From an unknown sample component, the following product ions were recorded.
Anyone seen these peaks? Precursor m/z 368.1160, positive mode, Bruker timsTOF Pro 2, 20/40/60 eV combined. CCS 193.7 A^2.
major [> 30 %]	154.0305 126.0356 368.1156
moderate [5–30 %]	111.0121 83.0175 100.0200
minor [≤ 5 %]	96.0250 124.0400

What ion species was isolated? [M+H]+. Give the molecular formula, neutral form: C18H14FN5O3. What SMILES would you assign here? COc1cnc(F)c(-c2nc(-c3cccc(-n4c(C)c[nH]c4=O)c3)no2)c1. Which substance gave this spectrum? 1-{3-[5-(2-fluoro-5-methoxypyridin-3-yl)-1,2,4-oxadiazol-3-yl]phenyl}-5-methyl-2,3-dihydro-1H-imidazol-2-one.
